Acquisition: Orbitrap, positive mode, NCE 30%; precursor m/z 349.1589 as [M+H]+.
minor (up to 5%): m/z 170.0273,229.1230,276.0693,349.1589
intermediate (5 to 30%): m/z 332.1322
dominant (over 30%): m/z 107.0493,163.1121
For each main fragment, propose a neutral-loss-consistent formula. 332.1322 C18H22NO3S+, 163.1121 C11H15O+, 107.0493 C7H7O+. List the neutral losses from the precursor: H3N (ammonia) to 332.1322. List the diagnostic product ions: 107.0493 = hydroxybenzyl. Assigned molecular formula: C18H24N2O3S. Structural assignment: CCCCOc1ccc(CCC=C2SC(=O)N(CCN)C2=O)cc1.
